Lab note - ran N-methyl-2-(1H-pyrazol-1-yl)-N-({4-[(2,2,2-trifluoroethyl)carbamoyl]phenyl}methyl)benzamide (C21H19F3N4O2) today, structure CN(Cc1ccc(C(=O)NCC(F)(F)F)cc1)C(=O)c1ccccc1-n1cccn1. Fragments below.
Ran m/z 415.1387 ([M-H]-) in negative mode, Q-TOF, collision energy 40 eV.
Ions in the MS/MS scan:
103.9957|100 116.0508|56 67.0308|41
292.0651|32 68.9961|29 287.0816|20
143.0607|18 124.0011|18
CCS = 203.6
